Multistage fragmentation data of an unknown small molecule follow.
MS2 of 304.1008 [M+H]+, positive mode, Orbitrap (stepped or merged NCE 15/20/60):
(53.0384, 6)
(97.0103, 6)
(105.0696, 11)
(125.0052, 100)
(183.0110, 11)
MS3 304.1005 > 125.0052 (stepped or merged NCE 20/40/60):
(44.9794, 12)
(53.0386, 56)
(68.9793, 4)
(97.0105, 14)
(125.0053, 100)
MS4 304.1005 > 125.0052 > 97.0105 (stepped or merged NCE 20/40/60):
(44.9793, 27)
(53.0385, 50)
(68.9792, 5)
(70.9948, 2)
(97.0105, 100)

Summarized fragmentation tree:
C16H18NO3S+ -(C10H13NO2)-> C6H5OS+ -(CO)-> C5H5S+
Formula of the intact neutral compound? C16H17NO3S
Output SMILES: Cc1cccc(CNC(=O)COC(=O)c2ccc(C)s2)c1
